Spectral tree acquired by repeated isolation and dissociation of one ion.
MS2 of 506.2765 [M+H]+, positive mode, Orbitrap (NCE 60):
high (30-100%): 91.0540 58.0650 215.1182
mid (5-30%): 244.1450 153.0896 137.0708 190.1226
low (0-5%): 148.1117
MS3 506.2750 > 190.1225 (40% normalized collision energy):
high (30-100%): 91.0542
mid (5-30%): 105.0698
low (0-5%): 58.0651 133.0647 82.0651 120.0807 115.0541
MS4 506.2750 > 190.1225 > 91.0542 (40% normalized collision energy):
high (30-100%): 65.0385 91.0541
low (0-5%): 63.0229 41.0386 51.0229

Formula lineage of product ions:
C28H36N5O4+ -(C16H20N4O3)-> C12H16NO+ -(C5H9NO)-> C7H7+
Suggest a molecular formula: C28H35N5O4. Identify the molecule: Capromorelin. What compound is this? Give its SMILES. O=C1N(C)N=C2CCN(C(=O)C(COCc3ccccc3)NC(=O)C(C)(C)N)CC12Cc1ccccc1.
